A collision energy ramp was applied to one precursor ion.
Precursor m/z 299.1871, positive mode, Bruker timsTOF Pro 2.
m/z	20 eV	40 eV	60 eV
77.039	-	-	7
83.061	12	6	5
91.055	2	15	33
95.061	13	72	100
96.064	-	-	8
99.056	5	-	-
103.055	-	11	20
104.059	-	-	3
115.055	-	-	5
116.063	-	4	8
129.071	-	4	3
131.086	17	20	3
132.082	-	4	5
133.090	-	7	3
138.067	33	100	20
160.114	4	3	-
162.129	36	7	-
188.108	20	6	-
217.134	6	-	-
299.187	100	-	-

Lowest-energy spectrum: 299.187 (C17H23N4O+) on top. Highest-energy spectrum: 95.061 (C5H7N2+) on top.
ADDUCT	[M+H]+
FRAGMENTS	188.108 C12H14NO+; 162.129 C11H16N+; 138.067 C6H8N3O+; 131.086 C10H11+; 103.055 C8H7+; 95.061 C5H7N2+; 91.055 C7H7+; 83.061 C4H7N2+
FORMULA	C17H22N4O
SMILES	CN(CC1(c2ccccc2)CC1)C(=O)NCc1ccnn1C
